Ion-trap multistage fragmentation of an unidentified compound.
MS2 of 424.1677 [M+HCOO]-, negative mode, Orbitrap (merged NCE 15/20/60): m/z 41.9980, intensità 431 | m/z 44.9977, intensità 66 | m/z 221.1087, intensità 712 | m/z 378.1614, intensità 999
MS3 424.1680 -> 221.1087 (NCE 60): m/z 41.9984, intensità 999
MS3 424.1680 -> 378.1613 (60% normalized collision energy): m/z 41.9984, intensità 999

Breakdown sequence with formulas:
C23H23FN3O4- -(CH2O2)-> C22H21FN3O2-
{"formula": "C22H22FN3O2", "smiles": "O=C(NCc1c[nH]c(=O)c2ccccc12)N1CCCCC1c1ccc(F)cc1"}
